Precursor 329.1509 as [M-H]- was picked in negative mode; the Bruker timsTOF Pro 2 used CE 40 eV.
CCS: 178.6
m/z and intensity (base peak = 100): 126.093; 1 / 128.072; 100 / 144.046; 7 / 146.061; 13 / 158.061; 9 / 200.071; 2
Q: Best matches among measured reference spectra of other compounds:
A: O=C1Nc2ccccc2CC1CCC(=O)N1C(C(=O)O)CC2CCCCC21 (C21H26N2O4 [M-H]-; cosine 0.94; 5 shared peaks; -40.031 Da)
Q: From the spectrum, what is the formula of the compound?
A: C18H22N2O4
Q: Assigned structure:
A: O=C1Nc2ccccc2CC1CCC(=O)N1CCCCC1C(=O)O
